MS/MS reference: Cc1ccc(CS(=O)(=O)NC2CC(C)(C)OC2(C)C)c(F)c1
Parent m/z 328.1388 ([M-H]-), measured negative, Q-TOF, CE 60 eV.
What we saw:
# LARGE (over 30%)
63.963 [O2S-]
# MEDIUM (5 to 30%)
124.077 [C7H10NO-] / 106.067 [C7H8N-] / 187.068 / 172.044
# SMALL (up to 5%)
78.973 [HNO2S-] / 134.059 / 105.069 [C8H9-] / 106.010
Collision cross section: 177.6
